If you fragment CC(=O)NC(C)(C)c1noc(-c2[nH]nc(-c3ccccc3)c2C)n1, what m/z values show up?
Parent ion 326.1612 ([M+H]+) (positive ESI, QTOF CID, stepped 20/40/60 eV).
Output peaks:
326.1617   23 [C17H20N5O2+]
284.1514   9 [C15H18N5O+]
267.1255   38 [C15H15N4O+]
266.1409   10 [C15H16N5+]
185.0716   100
157.0765   2 [C10H9N2+]
140.0501   4 [C10H6N+]
130.0659   16
129.0696   4
128.0617   6
127.0547   2
104.0501   3
103.0547   16
100.0763   36 [C5H10NO+]
77.0396   3 [C6H5+]
